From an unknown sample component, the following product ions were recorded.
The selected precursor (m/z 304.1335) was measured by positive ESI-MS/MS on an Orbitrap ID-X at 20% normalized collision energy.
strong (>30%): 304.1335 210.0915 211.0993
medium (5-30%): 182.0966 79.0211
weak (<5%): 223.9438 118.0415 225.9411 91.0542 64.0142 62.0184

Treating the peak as [M+H]+ leaves a neutral of 304.1335 - 1.0073 = 303.1262 Da.
Got 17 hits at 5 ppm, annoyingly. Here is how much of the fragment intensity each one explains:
C20H17NO2 +1.0 ppm, 88%
C10H15F2N7O2 +2.3 ppm, 88%
C17H18FNO3 -2.8 ppm, 88%
Candidate C20H17NO2 preferred (+1.0 ppm, RDBE 13); candidates such as C10H15F2N7O2 achieve the same coverage only with more heteroatom kinds.
My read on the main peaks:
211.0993 C14H13NO+, loss of C6H5O
210.0915 C14H12NO+, loss of C6H6O
182.0966 C13H12N+, loss of C7H6O2
118.0415 C8H6O+, loss of C12H12NO
Assigned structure O=C(Nc1ccccc1)c1ccc(COc2ccccc2)cc1; molecular formula C20H17NO2.
